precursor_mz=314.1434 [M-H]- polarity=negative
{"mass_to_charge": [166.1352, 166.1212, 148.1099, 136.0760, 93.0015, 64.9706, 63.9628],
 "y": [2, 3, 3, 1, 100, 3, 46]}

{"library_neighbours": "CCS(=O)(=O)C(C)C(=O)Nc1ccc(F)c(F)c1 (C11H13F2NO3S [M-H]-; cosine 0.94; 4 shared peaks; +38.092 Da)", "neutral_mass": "315.1504", "candidate_formulas": "C15H25NO4S (+0.8 ppm), C14H23FN3O2P (-1.6 ppm), C13H22FN5OS (-7.1 ppm), C15H26ClN3S (-9.3 ppm); 32 CHNOPSFCl formulas within 10 ppm", "formula": "C15H25NO4S", "rdbe": "4", "smiles": "CC(C(=O)NCC1(C2CC2)CC1)S(=O)(=O)C1CCOCC1", "instrument": "Bruker timsTOF Pro 2", "collision_energy": "60 eV", "ccs": "177.0"}
